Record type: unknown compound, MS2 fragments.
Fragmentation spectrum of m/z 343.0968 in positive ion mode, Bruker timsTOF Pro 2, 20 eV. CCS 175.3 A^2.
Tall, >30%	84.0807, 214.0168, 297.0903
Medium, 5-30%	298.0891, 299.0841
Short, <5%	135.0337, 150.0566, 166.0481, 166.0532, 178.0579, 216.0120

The [M+H]+ assignment implies a neutral mass of 343.0968 - 1.0073 = 342.0895 Da.
Elemental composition C14H18N2O6S (+2.8 ppm, RDBE 7), picked from 101 formulas within 10 ppm.
Peak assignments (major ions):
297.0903 C13H17N2O4S+, loss of formic acid (or H2O + CO) (CH2O2)
214.0168 C8H8NO4S+, loss of C6H11NO2
84.0807 C5H10N+, loss of C9H9NO6S; tetrahydropyridinium (piperidine type)
Annotated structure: 1-{4-[(methoxycarbonyl)amino]benzenesulfonyl}piperidine-2-carboxylic acid (C14H18N2O6S), COC(=O)Nc1ccc(S(=O)(=O)N2CCCCC2C(=O)O)cc1
